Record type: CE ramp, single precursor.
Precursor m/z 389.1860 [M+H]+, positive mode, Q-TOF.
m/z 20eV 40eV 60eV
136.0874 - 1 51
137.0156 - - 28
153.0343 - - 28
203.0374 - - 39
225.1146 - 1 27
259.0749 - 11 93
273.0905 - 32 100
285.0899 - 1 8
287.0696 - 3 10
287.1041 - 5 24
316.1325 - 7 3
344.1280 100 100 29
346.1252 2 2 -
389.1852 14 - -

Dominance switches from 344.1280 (C17H19ClN5O+) to 273.0905 (C14H14ClN4+) across the collision energy range.
Q: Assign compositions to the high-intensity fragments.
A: 344.1280 C17H19ClN5O+; 273.0905 C14H14ClN4+; 259.0749 C13H12ClN4+; 137.0156 C8H6Cl+; 136.0874 C7H10N3+
Q: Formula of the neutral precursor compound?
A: C19H25ClN6O
Q: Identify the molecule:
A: 4-(6-{[2-(4-chlorophenyl)-2-(dimethylamino)ethyl]amino}pyrimidin-4-yl)-1-methylpiperazin-2-one
Q: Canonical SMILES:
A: CN1CCN(c2cc(NCC(c3ccc(Cl)cc3)N(C)C)ncn2)CC1=O
